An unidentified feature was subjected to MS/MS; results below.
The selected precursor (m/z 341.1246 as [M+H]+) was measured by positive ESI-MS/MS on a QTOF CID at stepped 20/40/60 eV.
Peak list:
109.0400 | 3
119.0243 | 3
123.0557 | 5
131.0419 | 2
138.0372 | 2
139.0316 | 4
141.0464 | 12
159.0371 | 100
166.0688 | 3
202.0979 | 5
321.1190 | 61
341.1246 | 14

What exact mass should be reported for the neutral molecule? 340.1169. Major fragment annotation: 321.1190 C15H18FN4OS+, 202.0979 C11H12N3O+, 159.0371 C6H5F2N2O+, 141.0464 C6H6FN2O+, 123.0557 C6H7N2O+. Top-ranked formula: C15H18F2N4OS. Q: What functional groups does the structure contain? amide; piperidine; pyrazole; thiazole. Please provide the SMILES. FC(F)c1c(C(=O)N2CCC(c3ncc(C)s3)CC2)cnn1C.
